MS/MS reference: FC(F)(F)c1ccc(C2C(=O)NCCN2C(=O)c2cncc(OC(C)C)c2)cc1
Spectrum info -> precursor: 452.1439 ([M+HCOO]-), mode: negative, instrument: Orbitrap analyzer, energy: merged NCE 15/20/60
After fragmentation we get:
406.1385	100	C20H19F3N3O3-
293.0538	3	C14H8F3N2O2-
180.0625	2
94.0293	4	C5H4NO-
93.0214	8	C5H3NO-
44.9977	24
41.9981	15	CNO-
